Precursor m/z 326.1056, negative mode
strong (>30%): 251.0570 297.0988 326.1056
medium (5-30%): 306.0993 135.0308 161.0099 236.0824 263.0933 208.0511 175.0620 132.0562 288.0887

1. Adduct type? [M-H]-
2. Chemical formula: C16H14FN5O2
3. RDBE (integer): 12
4. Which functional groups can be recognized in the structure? amide, benzene ring, pyrazole, pyrimidine, aryl fluoride
5. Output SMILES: O=C(c1[nH]nc2c(=O)[nH]cnc12)N(Cc1ccccc1F)C1CC1
6. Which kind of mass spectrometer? Orbitrap ID-X
7. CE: NCE 30%
